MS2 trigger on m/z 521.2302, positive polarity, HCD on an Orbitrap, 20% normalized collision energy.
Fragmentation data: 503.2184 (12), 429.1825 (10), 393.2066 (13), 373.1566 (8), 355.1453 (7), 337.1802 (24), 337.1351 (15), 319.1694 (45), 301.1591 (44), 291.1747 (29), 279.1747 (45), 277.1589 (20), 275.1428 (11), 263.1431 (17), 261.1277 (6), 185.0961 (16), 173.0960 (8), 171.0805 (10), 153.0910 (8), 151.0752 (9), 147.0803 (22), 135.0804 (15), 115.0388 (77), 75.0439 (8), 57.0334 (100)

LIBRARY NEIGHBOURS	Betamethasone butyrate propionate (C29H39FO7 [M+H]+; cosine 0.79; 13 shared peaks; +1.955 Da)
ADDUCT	[M+H]+
FORMULA	C28H37ClO7
FRAGMENTS	337.1802 C22H25O3+; 115.0388 C5H7O3+; 57.0334 C3H5O+
CLASS	Pregnane steroids
NAME	Beclomethasone dipropionate
SMILES	CCC(=O)OCC(=O)C1(OC(=O)CC)C(C)CC2C3CCC4=CC(=O)C=CC4(C)C3(Cl)C(O)CC21C
